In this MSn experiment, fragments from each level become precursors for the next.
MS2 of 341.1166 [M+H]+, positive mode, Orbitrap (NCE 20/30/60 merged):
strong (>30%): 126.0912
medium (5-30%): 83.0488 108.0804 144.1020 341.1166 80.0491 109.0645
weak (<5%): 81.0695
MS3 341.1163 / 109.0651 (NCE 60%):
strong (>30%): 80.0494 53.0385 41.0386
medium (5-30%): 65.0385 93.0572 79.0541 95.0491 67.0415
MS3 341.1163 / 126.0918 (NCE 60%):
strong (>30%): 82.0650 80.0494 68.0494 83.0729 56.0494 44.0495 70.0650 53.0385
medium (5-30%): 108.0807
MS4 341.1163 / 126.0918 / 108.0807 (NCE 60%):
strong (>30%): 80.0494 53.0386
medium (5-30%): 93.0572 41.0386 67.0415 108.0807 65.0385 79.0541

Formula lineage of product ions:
C15H21N2O5S+, minus C8H12N2O4S gives C7H9O+
C15H21N2O5S+, minus C8H9NO4S gives C7H12NO+, minus H2O gives C7H10N+
1. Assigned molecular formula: C15H20N2O5S
2. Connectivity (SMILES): CS(=O)(=O)c1ccc(NC(=O)N2CCCC(CC(=O)O)C2)cc1
